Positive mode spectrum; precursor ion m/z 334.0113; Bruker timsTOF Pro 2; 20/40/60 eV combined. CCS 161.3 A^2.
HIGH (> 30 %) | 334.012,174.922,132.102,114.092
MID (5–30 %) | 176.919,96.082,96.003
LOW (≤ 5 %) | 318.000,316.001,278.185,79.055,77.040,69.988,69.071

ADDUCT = [M+H]+
FORMULA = C12H16BrNO3S
SMILES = O=C(Cc1cscc1Br)N1C(CO)CCC1CO
